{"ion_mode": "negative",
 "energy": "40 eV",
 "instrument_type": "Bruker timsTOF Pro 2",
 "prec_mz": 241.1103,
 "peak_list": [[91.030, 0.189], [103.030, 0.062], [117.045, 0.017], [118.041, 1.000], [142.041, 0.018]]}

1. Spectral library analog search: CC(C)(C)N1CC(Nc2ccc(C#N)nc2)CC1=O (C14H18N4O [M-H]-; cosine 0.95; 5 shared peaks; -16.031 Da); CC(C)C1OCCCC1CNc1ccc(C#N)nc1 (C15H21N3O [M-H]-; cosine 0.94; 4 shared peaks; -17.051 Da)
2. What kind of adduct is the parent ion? [M-H]-
3. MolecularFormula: C13H14N4O
4. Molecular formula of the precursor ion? C13H13N4O-
5. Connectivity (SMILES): N#Cc1ccc(NC2CC(=O)N(C3CC3)C2)cn1
